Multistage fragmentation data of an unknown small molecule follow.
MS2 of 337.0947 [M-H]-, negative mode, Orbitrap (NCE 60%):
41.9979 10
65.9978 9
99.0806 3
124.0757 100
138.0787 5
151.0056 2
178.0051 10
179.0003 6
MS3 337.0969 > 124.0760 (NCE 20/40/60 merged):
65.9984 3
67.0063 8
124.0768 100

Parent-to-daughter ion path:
C16H18ClN2O4- -(C9H8ClNO3)-> C7H10NO-
So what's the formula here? C16H19ClN2O4
Candidate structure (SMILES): c1c(Cl)cccc1C(=O)N1N=C(C(=O)OC)CC1(O)C(C)(C)C
